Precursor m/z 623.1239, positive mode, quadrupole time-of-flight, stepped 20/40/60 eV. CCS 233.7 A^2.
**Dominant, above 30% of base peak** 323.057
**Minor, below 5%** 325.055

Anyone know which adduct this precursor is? [2M+Na]+. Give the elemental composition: C13H14ClFN2O3.
